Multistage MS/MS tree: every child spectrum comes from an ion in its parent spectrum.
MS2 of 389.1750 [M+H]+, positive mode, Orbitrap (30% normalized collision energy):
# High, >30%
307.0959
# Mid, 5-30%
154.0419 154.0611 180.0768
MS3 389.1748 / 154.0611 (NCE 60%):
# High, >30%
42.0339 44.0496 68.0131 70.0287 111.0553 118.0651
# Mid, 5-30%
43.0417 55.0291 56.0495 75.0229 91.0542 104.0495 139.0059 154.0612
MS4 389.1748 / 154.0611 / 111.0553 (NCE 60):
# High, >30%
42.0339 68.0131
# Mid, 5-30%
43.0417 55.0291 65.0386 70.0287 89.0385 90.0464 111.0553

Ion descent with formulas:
C20H26ClN4O2+, minus C14H18ClN gives C6H8N3O2+, minus CHNO gives C5H7N2O+
Elemental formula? C20H25ClN4O2
Compound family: Diazinanes / Piperazines
Identify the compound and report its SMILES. O=c1cc(N2CCN(c3cccc(Cl)c3)CC2)[nH]c(=O)n1C1CCCCC1
